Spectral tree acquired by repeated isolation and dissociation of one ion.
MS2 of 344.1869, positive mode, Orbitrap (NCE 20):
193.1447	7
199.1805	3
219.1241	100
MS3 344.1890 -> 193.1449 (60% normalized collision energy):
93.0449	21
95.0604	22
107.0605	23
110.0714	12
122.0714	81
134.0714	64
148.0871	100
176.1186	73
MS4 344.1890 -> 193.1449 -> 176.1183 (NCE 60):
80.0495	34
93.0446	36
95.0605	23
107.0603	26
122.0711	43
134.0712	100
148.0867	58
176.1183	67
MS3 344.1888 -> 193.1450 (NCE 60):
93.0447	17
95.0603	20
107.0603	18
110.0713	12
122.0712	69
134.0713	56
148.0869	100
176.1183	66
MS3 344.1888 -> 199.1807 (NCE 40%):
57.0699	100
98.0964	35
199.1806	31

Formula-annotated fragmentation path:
C18H23FN5O+ -(C8H6FNO)-> C10H17N4+ -(H3N)-> C10H14N3+
Adduct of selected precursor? [M+H]+
Formula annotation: C18H22FN5O
Compound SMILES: Cc1ccc(N2CCCC(NC(=O)NCc3cccc(F)c3)C2)nn1
Give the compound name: 1-[(3-fluorophenyl)methyl]-3-[1-(6-methylpyridazin-3-yl)piperidin-3-yl]urea
